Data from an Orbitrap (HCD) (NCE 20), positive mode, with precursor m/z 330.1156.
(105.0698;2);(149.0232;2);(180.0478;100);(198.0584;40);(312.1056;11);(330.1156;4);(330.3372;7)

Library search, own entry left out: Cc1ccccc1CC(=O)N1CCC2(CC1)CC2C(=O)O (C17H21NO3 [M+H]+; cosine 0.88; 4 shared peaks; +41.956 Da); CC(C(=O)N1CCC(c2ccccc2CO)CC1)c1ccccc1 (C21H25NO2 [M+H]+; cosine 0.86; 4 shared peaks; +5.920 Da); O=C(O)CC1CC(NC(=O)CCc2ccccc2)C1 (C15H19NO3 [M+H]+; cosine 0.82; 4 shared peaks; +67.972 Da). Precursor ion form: [M+H]+. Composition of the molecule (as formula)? C18H19NO3S. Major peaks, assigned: 312.1056 C18H18NO2S+, 198.0584 C9H12NO2S+, 180.0478 C9H10NOS+. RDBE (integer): 10. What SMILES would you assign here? O=C(CCc1ccccc1)Nc1sc2c(c1C(=O)O)CCCC2.
